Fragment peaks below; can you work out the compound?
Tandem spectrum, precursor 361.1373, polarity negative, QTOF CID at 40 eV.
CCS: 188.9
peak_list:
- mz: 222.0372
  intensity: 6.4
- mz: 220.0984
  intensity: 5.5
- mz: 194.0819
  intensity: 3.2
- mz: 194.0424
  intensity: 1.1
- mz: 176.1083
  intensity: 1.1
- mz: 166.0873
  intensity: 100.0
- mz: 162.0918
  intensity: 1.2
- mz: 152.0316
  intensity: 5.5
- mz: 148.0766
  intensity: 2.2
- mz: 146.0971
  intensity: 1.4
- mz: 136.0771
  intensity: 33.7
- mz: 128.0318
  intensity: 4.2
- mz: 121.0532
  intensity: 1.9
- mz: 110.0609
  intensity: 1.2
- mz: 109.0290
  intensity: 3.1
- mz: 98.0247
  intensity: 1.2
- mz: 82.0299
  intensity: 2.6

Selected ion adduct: [M-H]-
MolecularFormula: C19H20F2N2O3
Connectivity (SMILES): C#CC(NC(=O)C1CC(=O)N(c2ccc(F)c(F)c2)C1)C1CCOCC1
Identity: 1-(3,4-difluorophenyl)-N-[1-(oxan-4-yl)prop-2-yn-1-yl]-5-oxopyrrolidine-3-carboxamide
